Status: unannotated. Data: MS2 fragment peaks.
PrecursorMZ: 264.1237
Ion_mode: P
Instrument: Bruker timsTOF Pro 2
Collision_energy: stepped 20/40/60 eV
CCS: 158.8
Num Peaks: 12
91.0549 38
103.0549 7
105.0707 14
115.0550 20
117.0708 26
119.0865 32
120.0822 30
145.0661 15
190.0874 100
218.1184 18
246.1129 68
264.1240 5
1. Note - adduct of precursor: [M+H]+
2. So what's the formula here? C14H17NO4
3. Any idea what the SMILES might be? CC1(c2ccccc2)CC(=O)N(CC(O)CO)C1=O
